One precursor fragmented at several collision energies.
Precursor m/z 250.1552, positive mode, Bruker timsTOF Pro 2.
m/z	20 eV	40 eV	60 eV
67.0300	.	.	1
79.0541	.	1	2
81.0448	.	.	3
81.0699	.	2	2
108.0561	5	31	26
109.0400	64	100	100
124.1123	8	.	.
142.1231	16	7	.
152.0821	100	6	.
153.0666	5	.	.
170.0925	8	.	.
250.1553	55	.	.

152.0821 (C7H10N3O+) is most intense at low collision energy but is overtaken by 109.0400 (C5H5N2O+) at high collision energy.
adduct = [M+H]+
fragments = 152.0821 C7H10N3O+; 142.1231 C8H16NO+; 109.0400 C5H5N2O+; 108.0561 C5H6N3+
formula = C13H19N3O2
smiles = Cc1cc(C(=O)N2CCOC3CCCCC32)[nH]n1
name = 4-(3-methyl-1H-pyrazole-5-carbonyl)-octahydro-2H-1,4-benzoxazine
